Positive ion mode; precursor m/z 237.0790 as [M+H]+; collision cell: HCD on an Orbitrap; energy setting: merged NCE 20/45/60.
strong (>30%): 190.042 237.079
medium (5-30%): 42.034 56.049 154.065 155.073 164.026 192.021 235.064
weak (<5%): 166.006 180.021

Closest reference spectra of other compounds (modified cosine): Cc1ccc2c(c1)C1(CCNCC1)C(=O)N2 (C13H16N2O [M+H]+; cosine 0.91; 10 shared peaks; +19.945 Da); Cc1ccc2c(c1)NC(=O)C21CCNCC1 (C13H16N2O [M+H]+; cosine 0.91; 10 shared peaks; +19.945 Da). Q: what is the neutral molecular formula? C12H13ClN2O. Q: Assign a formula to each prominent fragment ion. 190.042 C11H9ClN+; 164.026 C9H7ClN+; 155.073 C11H9N+; 154.065 C11H8N+; 56.049 C3H6N+. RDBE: 7. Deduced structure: O=C1Nc2cc(Cl)ccc2C12CCNCC2.
